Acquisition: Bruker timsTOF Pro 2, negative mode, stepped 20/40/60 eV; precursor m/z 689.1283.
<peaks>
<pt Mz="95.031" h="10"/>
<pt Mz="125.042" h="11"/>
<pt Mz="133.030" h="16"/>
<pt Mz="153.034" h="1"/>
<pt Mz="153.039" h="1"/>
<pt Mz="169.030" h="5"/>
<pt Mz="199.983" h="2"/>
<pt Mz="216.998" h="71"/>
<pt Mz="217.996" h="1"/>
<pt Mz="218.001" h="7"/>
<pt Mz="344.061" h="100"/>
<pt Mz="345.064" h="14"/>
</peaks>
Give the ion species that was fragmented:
[2M-H]-
Best-fit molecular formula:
C14H16FNO6S
What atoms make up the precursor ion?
C28H31F2N2O12S2-
Candidate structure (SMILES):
COC(=O)c1c(F)cccc1S(=O)(=O)N1CCCC1(C)C(=O)O
